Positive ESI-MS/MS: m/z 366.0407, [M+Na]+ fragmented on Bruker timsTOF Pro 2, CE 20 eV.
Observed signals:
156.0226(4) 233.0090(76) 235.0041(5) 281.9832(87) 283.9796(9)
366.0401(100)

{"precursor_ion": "C15H15F2NNaO2S2+", "formula": "C15H15F2NO2S2", "groups": "benzene ring; thiazole; aryl fluoride", "smiles": "O=S(Cc1nc(-c2c(F)cccc2F)cs1)C1CCOCC1", "name": "4-(2,6-difluorophenyl)-2-[(oxane-4-sulfinyl)methyl]-1,3-thiazole"}
